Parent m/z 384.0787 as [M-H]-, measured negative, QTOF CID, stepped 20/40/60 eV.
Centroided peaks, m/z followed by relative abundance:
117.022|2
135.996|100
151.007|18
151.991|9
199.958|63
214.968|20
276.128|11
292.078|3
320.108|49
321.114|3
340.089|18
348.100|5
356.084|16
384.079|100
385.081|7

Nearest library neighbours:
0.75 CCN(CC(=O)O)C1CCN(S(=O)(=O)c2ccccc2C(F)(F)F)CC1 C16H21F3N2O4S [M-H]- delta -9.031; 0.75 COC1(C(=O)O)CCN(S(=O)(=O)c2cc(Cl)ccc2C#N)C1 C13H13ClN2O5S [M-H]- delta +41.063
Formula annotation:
C16H20ClN3O4S
Q: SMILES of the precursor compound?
CCN(CC(=O)O)C1CCN(S(=O)(=O)c2cc(Cl)ccc2C#N)CC1
Identify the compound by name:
2-{[1-(5-chloro-2-cyanobenzenesulfonyl)piperidin-4-yl](ethyl)amino}acetic acid
